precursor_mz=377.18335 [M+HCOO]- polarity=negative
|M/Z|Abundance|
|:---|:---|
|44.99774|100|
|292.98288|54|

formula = C17H24N4O3
groups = alcohol, primary amine, benzene ring
smiles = Cc1ccccc1OCC(O)Cn1cc(C(N)C2CCCO2)nn1
instrument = Orbitrap ID-X
collision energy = NCE 20%
